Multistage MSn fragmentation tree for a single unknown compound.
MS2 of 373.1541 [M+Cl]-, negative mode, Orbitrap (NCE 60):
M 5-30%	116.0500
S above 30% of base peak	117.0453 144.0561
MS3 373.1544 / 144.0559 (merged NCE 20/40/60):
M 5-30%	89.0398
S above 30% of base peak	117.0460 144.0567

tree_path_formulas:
C18H22ClN6O-, minus C10H16ClN3O gives C8H6N3-
formula	C18H22N6O
smiles	CC(C)c1cc(C(=O)NCCn2cc(-c3ccccc3)nn2)n(C)n1
